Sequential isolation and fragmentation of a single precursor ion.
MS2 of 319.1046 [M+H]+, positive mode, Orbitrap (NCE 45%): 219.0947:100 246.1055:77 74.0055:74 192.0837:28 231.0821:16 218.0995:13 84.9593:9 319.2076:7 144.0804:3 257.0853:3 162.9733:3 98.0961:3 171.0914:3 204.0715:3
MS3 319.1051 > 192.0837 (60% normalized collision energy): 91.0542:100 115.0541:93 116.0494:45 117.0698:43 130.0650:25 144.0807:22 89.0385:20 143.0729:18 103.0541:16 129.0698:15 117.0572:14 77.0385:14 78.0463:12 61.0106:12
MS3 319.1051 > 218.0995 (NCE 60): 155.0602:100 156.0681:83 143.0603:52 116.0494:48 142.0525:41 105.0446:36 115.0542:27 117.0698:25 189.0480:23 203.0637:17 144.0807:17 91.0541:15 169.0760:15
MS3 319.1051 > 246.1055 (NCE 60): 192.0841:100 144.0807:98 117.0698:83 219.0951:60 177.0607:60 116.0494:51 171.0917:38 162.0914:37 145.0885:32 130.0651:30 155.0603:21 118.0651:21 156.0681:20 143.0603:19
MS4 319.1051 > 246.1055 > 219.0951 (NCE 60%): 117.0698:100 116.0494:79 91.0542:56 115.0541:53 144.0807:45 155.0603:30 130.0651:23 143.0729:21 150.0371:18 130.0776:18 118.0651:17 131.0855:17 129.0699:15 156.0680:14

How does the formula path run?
C15H19N4S2+ -(C4H5N3S)-> C11H14NS+
FORMULA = C15H18N4S2
SMILES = C1CCCCc2cc(-c3cnnc(SC)n3)nc(SC)c21
